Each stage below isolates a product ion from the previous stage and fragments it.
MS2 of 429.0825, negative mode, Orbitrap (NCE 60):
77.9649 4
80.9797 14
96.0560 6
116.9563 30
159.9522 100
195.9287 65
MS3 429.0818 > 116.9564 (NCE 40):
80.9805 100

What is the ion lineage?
C17H22ClN4O3S2- -(C13H20N4O3S)-> C4H2ClS-
ADDUCT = [M-H]-
FORMULA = C17H23ClN4O3S2
SMILES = n1c(C)cc(NC(=O)C2CCN(S(=O)(=O)c3ccc(Cl)s3)CC2)n1C(C)C
